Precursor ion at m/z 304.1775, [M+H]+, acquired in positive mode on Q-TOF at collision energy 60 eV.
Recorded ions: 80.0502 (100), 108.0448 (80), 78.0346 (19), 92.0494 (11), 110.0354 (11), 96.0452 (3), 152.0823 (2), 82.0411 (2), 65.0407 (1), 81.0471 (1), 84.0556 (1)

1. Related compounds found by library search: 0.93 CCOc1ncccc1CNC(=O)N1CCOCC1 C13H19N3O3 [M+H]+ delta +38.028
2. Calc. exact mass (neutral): 303.1695
3. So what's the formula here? C15H21N5O2
4. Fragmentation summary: 110.0354 C4H4N3O+, 108.0448 C6H6NO+, 96.0452 C5H6NO+, 92.0494 C6H6N+, 80.0502 C5H6N+, 78.0346 C5H4N+
5. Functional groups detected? urea; pyridine; pyrazole
6. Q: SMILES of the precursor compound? CCCn1cc(NC(=O)NCc2cccnc2OCC)cn1
7. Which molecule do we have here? 1-[(2-ethoxypyridin-3-yl)methyl]-3-(1-propyl-1H-pyrazol-4-yl)urea
